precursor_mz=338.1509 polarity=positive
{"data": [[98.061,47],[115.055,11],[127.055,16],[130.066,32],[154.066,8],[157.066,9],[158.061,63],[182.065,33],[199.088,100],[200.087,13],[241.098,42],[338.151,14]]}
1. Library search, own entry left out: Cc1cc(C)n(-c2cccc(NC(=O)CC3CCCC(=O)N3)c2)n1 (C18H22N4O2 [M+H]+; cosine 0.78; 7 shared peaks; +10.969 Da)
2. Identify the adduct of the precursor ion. [M+H]+
3. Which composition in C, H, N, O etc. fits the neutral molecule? C19H19N3O3
4. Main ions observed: 241.098 C14H13N2O2+; 199.088 C12H11N2O+; 127.055 C10H7+; 115.055 C9H7+; 98.061 C5H8NO+
5. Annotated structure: O=C1CCCC(Cc2nc(COc3ccc4ccccc4c3)no2)N1
6. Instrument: Bruker timsTOF Pro 2
7. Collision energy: 20/40/60 eV combined
8. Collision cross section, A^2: 172.3
